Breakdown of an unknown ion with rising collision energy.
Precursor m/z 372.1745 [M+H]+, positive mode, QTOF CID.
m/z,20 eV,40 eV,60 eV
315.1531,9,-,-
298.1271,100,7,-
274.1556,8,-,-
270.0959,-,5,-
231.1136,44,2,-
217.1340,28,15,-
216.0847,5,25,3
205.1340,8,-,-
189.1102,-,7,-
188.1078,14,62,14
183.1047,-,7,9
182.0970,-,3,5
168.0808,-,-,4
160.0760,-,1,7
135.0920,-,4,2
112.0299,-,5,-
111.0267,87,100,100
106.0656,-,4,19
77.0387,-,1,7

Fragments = 231.1136 C13H15N2O2+; 188.1078 C12H14NO+; 111.0267 C6H7S+; 106.0656 C7H8N+
Formula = C20H25N3O2S
Name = N-{3-[({methyl[(3-methylthiophen-2-yl)methyl]carbamoyl}amino)methyl]phenyl}cyclobutanecarboxamide
Smiles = Cc1ccsc1CN(C)C(=O)NCc1cccc(NC(=O)C2CCC2)c1
